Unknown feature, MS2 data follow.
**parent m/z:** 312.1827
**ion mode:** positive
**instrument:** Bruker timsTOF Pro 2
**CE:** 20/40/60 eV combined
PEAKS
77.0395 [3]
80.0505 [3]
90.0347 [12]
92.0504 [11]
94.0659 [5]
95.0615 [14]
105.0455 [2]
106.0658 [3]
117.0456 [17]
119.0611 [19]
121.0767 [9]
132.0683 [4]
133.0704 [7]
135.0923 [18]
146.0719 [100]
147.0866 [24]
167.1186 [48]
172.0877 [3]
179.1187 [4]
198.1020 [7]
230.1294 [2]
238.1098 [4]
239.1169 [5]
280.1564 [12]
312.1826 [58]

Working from [M+H]+: M = 312.1827 - 1.0073 = 311.1754 Da.
10 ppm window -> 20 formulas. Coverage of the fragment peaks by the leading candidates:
C14H22FN5O2 -1.1 ppm, 84%
C17H21N5O +2.6 ppm, 91%
C15H26N3O2P -2.7 ppm, 86%
C16H26ClN3O -3.3 ppm, 51%
C14H25N5OS -8.2 ppm, 81%
C17H21N5O accounts for the largest share of fragment intensity and is selected (+2.6 ppm, RDBE 10).
Peak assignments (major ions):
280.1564 C16H18N5+, loss of methanol (CH4O)
167.1186 C9H15N2O+, loss of C8H7N3
146.0719 C8H8N3+, loss of C9H14N2O
135.0923 C8H11N2+, loss of C9H11N3O
119.0611 C7H7N2+, loss of C10H15N3O
117.0456 C7H5N2+, loss of C10H17N3O
95.0615 C5H7N2+, loss of C12H15N3O
92.0504 C6H6N+, loss of C11H16N4O
90.0347 C6H4N+, loss of C11H18N4O
Which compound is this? 2-[(3S,4R)-3-(methoxymethyl)-4-(1-methyl-1H-pyrazol-4-yl)pyrrolidin-1-yl]-6-methylpyridine-3-carbonitrile, C17H21N5O, SMILES COCC1CN(c2nc(C)ccc2C#N)CC1c1cnn(C)c1.
